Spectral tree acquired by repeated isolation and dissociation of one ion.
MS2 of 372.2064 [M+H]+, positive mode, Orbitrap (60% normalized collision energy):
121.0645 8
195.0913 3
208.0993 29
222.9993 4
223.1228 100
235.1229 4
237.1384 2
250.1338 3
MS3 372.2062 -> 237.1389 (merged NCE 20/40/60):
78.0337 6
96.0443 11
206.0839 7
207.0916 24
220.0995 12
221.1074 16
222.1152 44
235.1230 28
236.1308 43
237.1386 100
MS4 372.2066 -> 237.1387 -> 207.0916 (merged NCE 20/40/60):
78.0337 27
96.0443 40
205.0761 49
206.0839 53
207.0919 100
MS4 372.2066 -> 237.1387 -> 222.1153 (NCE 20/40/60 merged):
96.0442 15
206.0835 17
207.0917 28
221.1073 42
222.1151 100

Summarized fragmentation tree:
C24H26N3O+ -(C8H9NO)-> C16H17N2+ -(C2H6)-> C14H11N2+
C24H26N3O+ -(C8H9NO)-> C16H17N2+ -(CH3)-> C15H14N2+
What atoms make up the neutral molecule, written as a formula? C24H25N3O. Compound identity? {[2-(4-ETHYLPHENYL)IMIDAZO[1,2-A]PYRIDIN-3-YL]METHYL}[(4-METHOXYPHENYL)METHYL]AMINE. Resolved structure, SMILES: CCc1ccc(-c2nc3ccccn3c2CNCc2ccc(OC)cc2)cc1.
